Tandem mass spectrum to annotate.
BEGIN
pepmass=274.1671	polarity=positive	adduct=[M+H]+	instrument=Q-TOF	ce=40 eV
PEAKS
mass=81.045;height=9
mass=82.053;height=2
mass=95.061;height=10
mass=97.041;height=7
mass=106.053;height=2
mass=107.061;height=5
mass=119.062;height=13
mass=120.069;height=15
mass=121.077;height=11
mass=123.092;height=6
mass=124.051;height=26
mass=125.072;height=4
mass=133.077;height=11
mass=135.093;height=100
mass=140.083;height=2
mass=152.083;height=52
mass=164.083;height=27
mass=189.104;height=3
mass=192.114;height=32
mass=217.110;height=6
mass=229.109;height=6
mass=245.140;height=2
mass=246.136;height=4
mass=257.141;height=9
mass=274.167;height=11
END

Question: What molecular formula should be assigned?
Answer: C14H19N5O
Question: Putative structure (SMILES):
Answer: CCn1ccnc(NCC2CCc3nccn3C2)c1=O
